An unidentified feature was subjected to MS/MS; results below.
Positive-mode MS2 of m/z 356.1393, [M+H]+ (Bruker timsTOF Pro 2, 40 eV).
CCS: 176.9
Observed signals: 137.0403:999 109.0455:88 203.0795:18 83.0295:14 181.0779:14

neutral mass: 355.1308
formula: C17H17F4N3O
smiles: n1cc(C(F)(F)F)[nH]c1C1CCCN(C(=O)c2cc(C)ccc2F)C1
name: 1-(2-fluoro-5-methylbenzoyl)-3-[5-(trifluoromethyl)-1H-imidazol-2-yl]piperidine
